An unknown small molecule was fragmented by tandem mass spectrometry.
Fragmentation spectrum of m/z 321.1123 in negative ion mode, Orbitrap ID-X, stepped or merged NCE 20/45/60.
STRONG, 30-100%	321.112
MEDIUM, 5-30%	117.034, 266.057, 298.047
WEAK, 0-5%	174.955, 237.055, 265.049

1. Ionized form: [M-H]-
2. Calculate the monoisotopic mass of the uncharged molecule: 322.1205
3. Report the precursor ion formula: C20H17O4-
4. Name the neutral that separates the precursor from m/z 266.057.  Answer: C4H7
5. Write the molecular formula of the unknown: C20H18O4
6. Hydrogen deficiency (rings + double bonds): 12
7. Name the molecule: Licoflavone A
8. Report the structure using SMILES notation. CC(C)=CCc1cc2c(=O)cc(-c3ccc(O)cc3)oc2cc1O
9. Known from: Glycyrrhiza uralensis, Glycyrrhiza inflata, Glycyrrhiza glabra, Glycyrrhiza eurycarpa and others
